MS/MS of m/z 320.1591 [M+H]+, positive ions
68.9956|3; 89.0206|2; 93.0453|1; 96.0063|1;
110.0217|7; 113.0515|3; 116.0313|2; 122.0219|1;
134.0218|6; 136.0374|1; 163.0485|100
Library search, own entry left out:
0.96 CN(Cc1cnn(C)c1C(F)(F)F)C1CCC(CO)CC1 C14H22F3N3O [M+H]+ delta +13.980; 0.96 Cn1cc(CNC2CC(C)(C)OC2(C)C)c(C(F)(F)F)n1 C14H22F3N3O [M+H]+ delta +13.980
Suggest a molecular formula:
C14H20F3N3O2
Determine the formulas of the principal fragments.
163.0485 C6H6F3N2+; 134.0218 C5H3F3N+
In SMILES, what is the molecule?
C(c1cnn(C)c1C(F)(F)F)N1CCC(CCC(=O)O)CC1
MS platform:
Bruker timsTOF Pro 2
CE:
60 eV
